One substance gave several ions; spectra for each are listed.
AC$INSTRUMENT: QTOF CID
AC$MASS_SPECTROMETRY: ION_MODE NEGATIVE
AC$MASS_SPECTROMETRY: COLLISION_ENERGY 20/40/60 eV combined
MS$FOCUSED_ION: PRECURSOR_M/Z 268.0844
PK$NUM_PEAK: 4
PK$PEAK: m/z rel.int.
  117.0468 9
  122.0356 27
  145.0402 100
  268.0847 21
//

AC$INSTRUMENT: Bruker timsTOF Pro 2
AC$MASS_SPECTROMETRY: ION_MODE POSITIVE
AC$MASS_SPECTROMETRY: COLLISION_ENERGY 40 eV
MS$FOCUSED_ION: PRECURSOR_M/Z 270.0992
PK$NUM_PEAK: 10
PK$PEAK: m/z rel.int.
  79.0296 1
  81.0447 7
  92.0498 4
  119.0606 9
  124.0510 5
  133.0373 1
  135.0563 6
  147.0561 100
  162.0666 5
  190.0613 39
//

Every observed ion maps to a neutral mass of 269.0917 from 268.0844 as [M-H]-, 269.0919 from 270.0992 as [M+H]+.
1. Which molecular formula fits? C13H11N5O2
2. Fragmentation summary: from the [M-H]- precursor, 145.0402 C8H5N2O-; 122.0356 C5H4N3O-; 117.0468 C7H5N2-
3. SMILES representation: c12ccc(CNC(=O)c3cnccn3)cc1[nH]c(=O)[nH]2
